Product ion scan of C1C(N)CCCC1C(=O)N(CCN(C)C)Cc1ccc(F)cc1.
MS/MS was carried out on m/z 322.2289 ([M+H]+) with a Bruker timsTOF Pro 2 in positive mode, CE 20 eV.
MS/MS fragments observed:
72.081 (8, C4H10N+), 109.045 (3, C7H6F+), 152.087 (5, C9H11FN+), 197.145 (17, C11H18FN2+), 260.145 (14, C16H19FNO+), 277.171 (100, C16H22FN2O+), 305.203 (14, C18H26FN2O+), 322.230 (34, C18H29FN3O+)
